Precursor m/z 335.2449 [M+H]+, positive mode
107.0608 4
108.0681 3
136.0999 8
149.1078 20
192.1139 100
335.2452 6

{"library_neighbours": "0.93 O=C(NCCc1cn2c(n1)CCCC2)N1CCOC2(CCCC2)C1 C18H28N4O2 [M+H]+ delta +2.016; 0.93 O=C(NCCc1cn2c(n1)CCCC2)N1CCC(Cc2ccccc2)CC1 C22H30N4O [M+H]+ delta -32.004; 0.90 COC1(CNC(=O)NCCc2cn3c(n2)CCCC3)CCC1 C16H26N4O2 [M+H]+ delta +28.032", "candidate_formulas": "C18H30N4O2 (+2.2 ppm), C17H35ClN2O2 (-3.2 ppm), C13H31ClN8 (+4.8 ppm), C15H34N4O2S (-7.9 ppm), C16H29F3N4 (+9.5 ppm); 13 CHNOPSFCl formulas within 10 ppm", "formula": "C18H30N4O2", "smiles": "CC(C)CC1COCCN1C(=O)NCCc1cn2c(n1)CCCC2", "instrument": "Bruker timsTOF Pro 2", "collision_energy": "stepped 20/40/60 eV", "ccs": "187.3"}
